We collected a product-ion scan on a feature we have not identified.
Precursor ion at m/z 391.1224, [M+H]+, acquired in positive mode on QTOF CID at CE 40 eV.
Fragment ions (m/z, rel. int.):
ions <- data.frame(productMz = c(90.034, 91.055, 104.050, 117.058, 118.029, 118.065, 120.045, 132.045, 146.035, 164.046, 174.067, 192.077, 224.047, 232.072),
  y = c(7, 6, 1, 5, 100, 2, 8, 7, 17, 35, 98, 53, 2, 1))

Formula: C18H16F2N4O4
Smiles: CCn1nnc2cc(C(=O)OCC(=O)Nc3ccccc3OC(F)F)ccc21
